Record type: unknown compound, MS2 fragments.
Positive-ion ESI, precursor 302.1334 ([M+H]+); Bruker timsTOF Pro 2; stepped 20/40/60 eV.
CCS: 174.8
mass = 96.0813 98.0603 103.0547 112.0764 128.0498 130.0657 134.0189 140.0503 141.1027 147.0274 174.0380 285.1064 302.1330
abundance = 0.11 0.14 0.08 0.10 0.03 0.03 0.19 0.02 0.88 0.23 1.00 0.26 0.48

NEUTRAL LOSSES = H3N (ammonia) to 285.1064
FORMULA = C16H19N3OS
SMILES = NC(=O)C1CCN(Cc2ncc(-c3ccccc3)s2)CC1
NAME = 1-[(5-phenyl-1,3-thiazol-2-yl)methyl]piperidine-4-carboxamide
